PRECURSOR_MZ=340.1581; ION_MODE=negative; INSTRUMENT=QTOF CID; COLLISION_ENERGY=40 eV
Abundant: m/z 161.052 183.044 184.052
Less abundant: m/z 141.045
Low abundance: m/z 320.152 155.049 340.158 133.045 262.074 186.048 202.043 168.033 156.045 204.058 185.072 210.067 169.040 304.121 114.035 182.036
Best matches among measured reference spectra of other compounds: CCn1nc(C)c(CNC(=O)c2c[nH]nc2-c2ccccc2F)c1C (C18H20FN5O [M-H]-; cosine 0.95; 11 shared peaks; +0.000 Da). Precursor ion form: [M-H]-. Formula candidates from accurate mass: C18H20FN5O (+0.6 ppm), C10H21F6N5O (+1.0 ppm), C17H24FNO5 (+4.5 ppm), C18H25F2NOS (+8.5 ppm); 37 CHNOPSFCl formulas within 10 ppm. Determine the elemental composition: C18H20FN5O. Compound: 3-(2-fluorophenyl)-N-{1-[1-(propan-2-yl)-1H-pyrazol-4-yl]ethyl}-1H-pyrazole-4-carboxamide. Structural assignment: CC(NC(=O)c1c[nH]nc1-c1ccccc1F)c1cnn(C(C)C)c1.
